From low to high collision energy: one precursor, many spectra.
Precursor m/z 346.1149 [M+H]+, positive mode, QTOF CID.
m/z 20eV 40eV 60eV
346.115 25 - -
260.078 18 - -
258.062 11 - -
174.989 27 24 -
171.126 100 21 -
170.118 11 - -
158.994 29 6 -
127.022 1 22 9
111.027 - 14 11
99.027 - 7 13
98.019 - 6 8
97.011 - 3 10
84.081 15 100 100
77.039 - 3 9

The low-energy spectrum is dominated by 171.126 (C9H17NO2+), the high-energy spectrum by 84.081 (C5H10N+).
Fragments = 260.078 C11H18NO2S2+; 258.062 C11H16NO2S2+; 174.989 C6H7O2S2+; 171.126 C9H17NO2+; 170.118 C9H16NO2+; 158.994 C6H7OS2+; 111.027 C6H7S+; 99.027 C5H7S+
Formula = C15H23NO4S2
Smiles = Cc1cc(C)c(S(=O)(=O)N2CC(C)(C)OC3(CCOC3)C2)s1
